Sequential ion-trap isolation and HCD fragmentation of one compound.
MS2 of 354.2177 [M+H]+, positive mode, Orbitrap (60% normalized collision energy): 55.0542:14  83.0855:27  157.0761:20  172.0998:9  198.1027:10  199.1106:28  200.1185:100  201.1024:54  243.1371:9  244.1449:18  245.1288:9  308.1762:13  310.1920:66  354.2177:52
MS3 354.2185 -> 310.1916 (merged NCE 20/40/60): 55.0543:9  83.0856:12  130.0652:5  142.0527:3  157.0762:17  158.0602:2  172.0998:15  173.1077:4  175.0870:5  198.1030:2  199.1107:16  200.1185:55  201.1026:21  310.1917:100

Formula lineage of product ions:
C21H28N3O2+ -(C2H4O)-> C19H24N3O+
Q: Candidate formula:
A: C21H27N3O2
Q: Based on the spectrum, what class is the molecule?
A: Aminoquinolines and derivatives
Q: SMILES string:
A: Cc1cc(N2CCOCC2)nc2ccc(NC(=O)C3CCCCC3)cc12
